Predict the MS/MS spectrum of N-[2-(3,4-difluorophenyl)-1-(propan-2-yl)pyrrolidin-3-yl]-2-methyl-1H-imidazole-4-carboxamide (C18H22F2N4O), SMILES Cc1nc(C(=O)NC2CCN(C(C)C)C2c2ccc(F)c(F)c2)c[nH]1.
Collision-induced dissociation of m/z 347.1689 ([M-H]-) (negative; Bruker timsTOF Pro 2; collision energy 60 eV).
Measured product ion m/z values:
(113.0202,100%) (81.0461,84%) (93.0155,53%) (150.0675,19%) (107.0262,6%) (106.0406,5%) (166.0441,4%) (146.0387,4%) (124.0512,4%) (107.0456,3%) (159.0692,3%) (108.0342,3%)
